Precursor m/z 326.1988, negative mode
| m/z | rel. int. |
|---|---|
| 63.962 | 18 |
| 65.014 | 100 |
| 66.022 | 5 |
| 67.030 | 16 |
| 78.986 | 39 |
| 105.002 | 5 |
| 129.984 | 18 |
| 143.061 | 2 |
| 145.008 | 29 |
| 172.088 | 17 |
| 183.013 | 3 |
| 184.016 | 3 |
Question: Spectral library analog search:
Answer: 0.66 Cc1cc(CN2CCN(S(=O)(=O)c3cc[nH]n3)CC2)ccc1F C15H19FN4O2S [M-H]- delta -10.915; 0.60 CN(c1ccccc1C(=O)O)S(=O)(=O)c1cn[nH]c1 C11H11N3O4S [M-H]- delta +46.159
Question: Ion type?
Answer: [M-H]-
Question: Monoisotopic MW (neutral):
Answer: 327.2059
Question: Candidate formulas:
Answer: C18H25N5O (+0.5 ppm), C18H33NS2 (+1.9 ppm), C10H29N7O3S (+2.5 ppm), C15H26FN5O2 (-3.0 ppm), C17H29NO5 (+4.6 ppm); 9 CHNOPSFCl formulas within 5 ppm
Question: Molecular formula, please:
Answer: C18H25N5O
Question: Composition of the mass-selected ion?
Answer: C18H24N5O-
Question: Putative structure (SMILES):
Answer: CCN1CCC(NC(=O)Nc2ccnn2-c2ccccc2C)CC1
Question: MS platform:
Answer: Orbitrap ID-X
Question: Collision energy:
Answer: NCE 60%
